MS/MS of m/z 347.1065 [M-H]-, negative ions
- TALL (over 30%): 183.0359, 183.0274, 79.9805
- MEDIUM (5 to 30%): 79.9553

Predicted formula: C17H20N2O4S. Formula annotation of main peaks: 183.0359 C8H9NO2S-, 79.9805 H2NO2S-. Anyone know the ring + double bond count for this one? 9. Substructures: amide; sulfonamide; benzene ring; furan. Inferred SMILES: Cc1cc(C)c(S(N)(=O)=O)cc1C(=O)N(Cc1ccco1)C1CC1. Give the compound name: N-cyclopropyl-N-[(furan-2-yl)methyl]-2,4-dimethyl-5-sulfamoylbenzamide. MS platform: Bruker timsTOF Pro 2. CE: 60 eV. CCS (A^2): 199.0.
